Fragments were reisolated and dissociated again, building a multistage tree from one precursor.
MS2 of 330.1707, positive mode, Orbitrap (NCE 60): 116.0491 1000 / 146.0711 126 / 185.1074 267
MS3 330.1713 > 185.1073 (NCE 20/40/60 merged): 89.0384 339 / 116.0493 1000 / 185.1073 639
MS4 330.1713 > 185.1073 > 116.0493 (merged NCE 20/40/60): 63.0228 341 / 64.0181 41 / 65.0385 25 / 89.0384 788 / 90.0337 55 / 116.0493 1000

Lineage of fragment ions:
C20H20N5+ -(C8H7N3)-> C12H13N2+ -(C4H7N)-> C8H6N+
Which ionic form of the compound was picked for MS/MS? [M+H]+
Candidate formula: C20H19N5
Tentative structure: N#Cc1ccc(CN2CCCC2c2nc(-c3ccccc3)n[nH]2)cc1
